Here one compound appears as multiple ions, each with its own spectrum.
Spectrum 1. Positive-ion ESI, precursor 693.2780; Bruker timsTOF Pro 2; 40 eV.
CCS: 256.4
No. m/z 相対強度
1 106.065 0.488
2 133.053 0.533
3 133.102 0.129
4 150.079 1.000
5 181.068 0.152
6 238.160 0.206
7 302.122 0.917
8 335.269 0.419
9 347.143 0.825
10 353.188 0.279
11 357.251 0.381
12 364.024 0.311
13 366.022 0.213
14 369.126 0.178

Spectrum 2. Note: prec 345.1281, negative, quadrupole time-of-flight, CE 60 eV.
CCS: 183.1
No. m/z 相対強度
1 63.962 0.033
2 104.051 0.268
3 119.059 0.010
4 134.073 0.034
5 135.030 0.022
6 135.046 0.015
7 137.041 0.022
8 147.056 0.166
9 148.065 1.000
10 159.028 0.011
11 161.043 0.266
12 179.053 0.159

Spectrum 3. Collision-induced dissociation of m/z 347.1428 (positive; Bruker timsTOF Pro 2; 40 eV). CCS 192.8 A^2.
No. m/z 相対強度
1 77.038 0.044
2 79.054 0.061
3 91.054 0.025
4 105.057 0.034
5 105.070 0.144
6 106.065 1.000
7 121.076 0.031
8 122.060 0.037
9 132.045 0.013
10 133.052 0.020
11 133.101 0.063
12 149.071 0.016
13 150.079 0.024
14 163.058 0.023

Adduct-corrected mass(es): 346.1354 from 693.2780 as [2M+H]+; 346.1354 from 345.1281 as [M-H]-; 346.1355 from 347.1428 as [M+H]+.
{"formula": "C18H22N2O3S", "fragments": "from the [2M+H]+ precursor, 347.143 C18H23N2O3S+; 302.122 C17H20NO2S+; 181.068 C10H13OS+; 150.079 C8H10N2O+; 106.065 C7H8N+", "smiles": "CCc1cccc(CC)c1S(=O)(=O)Nc1ccc(CC(N)=O)cc1"}
